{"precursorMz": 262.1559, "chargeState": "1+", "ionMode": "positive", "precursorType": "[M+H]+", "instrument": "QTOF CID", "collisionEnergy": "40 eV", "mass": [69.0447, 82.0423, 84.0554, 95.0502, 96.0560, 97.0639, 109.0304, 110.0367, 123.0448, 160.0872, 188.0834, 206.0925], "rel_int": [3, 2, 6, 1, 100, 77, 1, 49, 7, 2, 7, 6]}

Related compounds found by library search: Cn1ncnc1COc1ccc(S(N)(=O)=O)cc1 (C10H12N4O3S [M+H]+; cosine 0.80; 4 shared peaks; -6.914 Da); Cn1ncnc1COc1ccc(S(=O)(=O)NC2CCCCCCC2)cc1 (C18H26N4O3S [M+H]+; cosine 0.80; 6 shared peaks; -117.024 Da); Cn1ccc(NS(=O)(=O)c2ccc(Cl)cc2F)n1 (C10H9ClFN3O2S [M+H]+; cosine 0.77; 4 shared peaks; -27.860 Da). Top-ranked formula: C14H19N3O2. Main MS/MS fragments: 188.0834 C10H10N3O+, 123.0448 C7H7O2+, 110.0367 C4H4N3O+, 97.0639 C6H9O+, 96.0560 C4H6N3+. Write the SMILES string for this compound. CC(C)COc1ccc(OCc2ncnn2C)cc1. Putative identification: 1-methyl-5-{[4-(2-methylpropoxy)phenoxy]methyl}-1H-1,2,4-triazole.
